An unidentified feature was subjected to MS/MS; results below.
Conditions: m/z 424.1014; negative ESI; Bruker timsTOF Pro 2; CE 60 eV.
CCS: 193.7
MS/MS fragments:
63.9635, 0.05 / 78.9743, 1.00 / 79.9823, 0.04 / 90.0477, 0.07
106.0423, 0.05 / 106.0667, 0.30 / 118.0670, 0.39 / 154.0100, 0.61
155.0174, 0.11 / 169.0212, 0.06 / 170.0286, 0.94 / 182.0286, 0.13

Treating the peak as [M-H]- leaves a neutral of 424.1014 + 1.0073 = 425.1087 Da.
Neutral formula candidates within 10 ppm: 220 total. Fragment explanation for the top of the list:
C17H21FN5O3PS 0.0 ppm, 100%
C26H19NO3S +0.3 ppm, 100%
C18H21ClFN5O2S -0.4 ppm, 100%
C16H17F2N7O3S +1.2 ppm, 100%
C18H23N3O5S2 +1.8 ppm, 100%
No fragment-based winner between C18H23N3O5S2 and C26H19NO3S; C18H23N3O5S2 is assigned (+1.8 ppm, RDBE 9).
Fragments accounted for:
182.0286 C8H8NO2S-, loss of C10H14N2O3S
170.0286 C7H8NO2S-, loss of C11H14N2O3S
169.0212 C7H7NO2S-, loss of C11H15N2O3S
155.0174 C7H7O2S-, loss of C11H15N3O3S
118.0670 C8H8N-, loss of C10H14N2O5S2
90.0477 C7H6-, loss of C11H16N3O5S2
79.9823 H2NO2S-, loss of C18H20N2O3S
78.9743 HNO2S-, loss of C18H21N2O3S
63.9635 O2S-, loss of C18H22N3O3S
Fragment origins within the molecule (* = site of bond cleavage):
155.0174 *S(=O)(=O)c1ccc(C)cc1
118.0670 *NCCc1ccc(*)cc1
90.0477 *c1ccc(C)cc1
79.9823 *S(N)(=O)=O
Which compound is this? 3-(4-methylbenzenesulfonamido)-N-[2-(4-sulfamoylphenyl)ethyl]propanamide, C18H23N3O5S2, SMILES Cc1ccc(S(=O)(=O)NCCC(=O)NCCc2ccc(S(N)(=O)=O)cc2)cc1.
